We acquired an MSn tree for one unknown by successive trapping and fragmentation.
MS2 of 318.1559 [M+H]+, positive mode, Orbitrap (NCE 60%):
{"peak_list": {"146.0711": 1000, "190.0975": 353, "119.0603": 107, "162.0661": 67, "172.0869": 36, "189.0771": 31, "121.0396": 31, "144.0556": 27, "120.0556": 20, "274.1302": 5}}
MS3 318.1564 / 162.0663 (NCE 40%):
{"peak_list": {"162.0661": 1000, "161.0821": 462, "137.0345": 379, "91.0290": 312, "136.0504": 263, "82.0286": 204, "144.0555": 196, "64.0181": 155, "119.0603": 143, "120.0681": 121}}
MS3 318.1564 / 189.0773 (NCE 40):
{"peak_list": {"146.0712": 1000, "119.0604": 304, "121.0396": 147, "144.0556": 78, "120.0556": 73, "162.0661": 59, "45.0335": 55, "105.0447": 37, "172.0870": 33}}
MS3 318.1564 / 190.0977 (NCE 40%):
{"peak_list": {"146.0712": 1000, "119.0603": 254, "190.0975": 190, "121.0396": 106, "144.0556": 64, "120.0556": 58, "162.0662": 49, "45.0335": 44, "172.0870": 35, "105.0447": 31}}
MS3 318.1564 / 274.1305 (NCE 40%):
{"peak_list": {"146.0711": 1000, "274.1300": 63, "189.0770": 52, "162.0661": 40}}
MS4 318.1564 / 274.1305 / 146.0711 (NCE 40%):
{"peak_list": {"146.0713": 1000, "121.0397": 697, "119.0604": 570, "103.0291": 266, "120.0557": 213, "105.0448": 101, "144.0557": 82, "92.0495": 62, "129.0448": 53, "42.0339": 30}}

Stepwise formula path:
C15H20N5O3+, minus C6H11NO2 gives C9H9N4O+
C15H20N5O3+, minus C2H4O gives C13H16N5O2+
FORMULA	C15H19N5O3
SMILES	c1(N2CCOCC2)cc(-c2noc(C(=O)NC(C)C)n2)ccn1
NAME	3-[2-(MORPHOLIN-4-YL)PYRIDIN-4-YL]-N-(PROPAN-2-YL)-1,2,4-OXADIAZOLE-5-CARBOXAMIDE
